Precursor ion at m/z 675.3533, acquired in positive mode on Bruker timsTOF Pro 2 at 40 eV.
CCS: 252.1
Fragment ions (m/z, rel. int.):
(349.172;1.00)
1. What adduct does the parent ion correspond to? [2M+Na]+
2. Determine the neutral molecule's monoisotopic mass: 326.1817
3. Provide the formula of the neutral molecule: C14H25F3N2O3
